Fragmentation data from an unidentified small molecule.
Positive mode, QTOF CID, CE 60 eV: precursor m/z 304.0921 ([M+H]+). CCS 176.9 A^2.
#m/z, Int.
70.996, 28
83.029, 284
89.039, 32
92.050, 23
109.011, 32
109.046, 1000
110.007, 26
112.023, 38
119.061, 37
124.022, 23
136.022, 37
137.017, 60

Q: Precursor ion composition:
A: C15H15FN3OS+
Q: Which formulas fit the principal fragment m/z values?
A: 137.017 C6H5N2S+; 136.022 C7H6NS+; 109.046 C7H6F+
Q: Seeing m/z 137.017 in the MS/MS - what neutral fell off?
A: C9H10FNO
Q: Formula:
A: C15H14FN3OS
Q: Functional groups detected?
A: amide, benzene ring, thiophene, pyrazole, aryl fluoride
Q: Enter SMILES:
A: Cc1nn(C)c2sc(C(=O)NCc3ccc(F)cc3)cc12
